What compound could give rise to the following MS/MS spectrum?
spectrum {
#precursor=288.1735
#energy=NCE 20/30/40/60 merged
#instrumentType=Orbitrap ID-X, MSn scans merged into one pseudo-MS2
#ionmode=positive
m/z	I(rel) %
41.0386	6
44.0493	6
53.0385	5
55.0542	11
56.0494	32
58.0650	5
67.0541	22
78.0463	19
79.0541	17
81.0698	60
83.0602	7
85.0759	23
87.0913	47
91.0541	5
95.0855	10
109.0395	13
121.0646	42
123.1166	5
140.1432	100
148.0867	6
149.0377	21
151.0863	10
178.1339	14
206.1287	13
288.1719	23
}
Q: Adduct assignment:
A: [M+H]+
Q: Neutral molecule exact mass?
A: 287.1667
Q: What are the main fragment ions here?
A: 149.0377 C4H9N2O2S+, 140.1432 C9H18N+, 87.0913 C4H11N2+, 85.0759 C4H9N2+, 81.0698 C6H9+, 78.0463 C6H6+, 67.0541 C5H7+, 56.0494 C3H6N+
Q: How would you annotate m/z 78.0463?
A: C6H6+
Q: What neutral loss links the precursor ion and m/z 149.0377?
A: C9H17N
Q: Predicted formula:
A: C13H25N3O2S
Q: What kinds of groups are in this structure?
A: secondary amine, sulfonamide, piperidine, piperazine
Q: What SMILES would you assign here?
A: O=S(=O)(N1CCNCC1)N1CCCCC1C1CCC1
